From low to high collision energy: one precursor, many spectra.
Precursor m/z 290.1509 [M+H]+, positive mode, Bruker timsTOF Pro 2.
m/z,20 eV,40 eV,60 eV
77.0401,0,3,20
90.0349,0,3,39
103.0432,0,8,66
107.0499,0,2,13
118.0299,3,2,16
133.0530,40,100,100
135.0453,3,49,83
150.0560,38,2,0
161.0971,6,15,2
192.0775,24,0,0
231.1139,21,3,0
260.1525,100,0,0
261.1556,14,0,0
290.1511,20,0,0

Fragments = 192.0775 C9H10N3O2+, 107.0499 C7H7O+, 77.0401 C6H5+
Formula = C15H19N3O3
Smiles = CCC(CC)C(=O)Nc1nonc1-c1ccc(OC)cc1
Name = 2-ethyl-N-[4-(4-methoxyphenyl)-1,2,5-oxadiazol-3-yl]butanamide
